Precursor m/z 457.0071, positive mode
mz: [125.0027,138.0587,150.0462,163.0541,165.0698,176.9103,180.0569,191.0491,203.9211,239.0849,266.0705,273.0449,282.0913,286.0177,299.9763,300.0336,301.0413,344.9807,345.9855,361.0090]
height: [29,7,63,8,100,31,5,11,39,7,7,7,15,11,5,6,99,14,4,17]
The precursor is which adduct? [M+H]+. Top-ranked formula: C17H15BrClFN4O3. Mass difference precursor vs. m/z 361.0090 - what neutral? C2H5ClO2. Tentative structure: Cn1cnc2c(F)c(Nc3ccc(Br)cc3Cl)c(C(=O)NOCCO)cc21. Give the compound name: Selumetinib. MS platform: Orbitrap ID-X. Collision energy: 60% (normalized).
